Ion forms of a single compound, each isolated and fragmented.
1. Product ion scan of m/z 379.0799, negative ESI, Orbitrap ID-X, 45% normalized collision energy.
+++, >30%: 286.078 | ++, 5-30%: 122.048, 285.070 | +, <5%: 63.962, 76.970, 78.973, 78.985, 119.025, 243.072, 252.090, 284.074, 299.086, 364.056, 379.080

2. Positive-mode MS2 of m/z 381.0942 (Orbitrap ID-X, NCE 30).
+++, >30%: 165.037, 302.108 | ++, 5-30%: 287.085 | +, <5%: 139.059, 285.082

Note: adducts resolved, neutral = 380.0872 from 379.0799 as [M-H]-, 380.0869 from 381.0942 as [M+H]+.
{"formula": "C17H20N2O4S2", "fragments": "from the [M-H]- precursor, 364.056 C16H16N2O4S2-; 286.078 C15H14N2O2S-; 285.070 C15H13N2O2S-; 78.973 HNO2S-", "smiles": "COc1ccc(NC(=O)c2csc3c2CCCC3)cc1NS(C)(=O)=O"}
